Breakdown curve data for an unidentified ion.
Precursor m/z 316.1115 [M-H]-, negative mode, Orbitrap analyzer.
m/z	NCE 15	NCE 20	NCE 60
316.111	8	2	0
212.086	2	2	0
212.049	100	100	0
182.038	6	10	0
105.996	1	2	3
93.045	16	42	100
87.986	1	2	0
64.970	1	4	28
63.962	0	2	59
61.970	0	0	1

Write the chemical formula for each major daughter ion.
93.045 C5H5N2-; 64.970 HO2S-; 63.962 O2S-
Anyone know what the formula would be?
C16H19N3O2S
Give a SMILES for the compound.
O=S(=O)(CCc1ccccc1)NC1CN(c2ccccn2)C1
